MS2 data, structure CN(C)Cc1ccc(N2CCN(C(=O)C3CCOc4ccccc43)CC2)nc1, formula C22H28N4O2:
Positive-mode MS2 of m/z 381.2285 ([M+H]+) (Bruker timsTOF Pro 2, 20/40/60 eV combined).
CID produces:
* 103.0543=0.15
* 121.0723=0.94
* 133.0649=0.47
* 193.1421=0.12
* 230.1165=0.35
* 233.1094=0.12
* 336.1724=1.00
* 336.1782=0.35
Ion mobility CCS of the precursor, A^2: 279.0
